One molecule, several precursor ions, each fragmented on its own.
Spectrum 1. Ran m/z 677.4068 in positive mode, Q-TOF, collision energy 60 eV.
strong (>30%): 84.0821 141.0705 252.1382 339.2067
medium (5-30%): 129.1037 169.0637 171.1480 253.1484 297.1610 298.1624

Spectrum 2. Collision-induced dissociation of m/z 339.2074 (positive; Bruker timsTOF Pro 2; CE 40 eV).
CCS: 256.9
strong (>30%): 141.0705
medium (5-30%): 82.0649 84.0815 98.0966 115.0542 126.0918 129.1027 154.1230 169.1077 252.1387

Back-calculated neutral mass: 338.1998 from 677.4068 as [2M+H]+; 338.2001 from 339.2074 as [M+H]+.
1. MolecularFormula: C21H26N2O2
2. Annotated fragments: from the [2M+H]+ precursor, 339.2067 C21H27N2O2+; 252.1382 C17H18NO+; 171.1480 C9H19N2O+; 141.0705 C11H9+; 84.0821 C5H10N+
3. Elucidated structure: CC1CN(C(=O)Cc2cccc3ccccc23)CC1N1CCOCC1
